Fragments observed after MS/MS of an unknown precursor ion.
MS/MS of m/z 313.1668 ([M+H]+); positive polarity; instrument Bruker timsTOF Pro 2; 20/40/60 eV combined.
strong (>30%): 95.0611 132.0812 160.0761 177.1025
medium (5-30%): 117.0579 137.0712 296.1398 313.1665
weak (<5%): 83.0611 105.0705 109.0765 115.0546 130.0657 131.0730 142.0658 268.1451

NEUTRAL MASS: 312.1586
FRAGMENTS: 177.1025 C10H13N2O+, 132.0812 C9H10N+, 95.0611 C5H7N2+
FORMULA: C17H20N4O2
RDBE: 10
GROUPS: amide; benzene ring; pyrazole
SMILES: N1(C(=O)CCc2cnn(C)c2)CC(C(N)=O)Cc2ccccc21
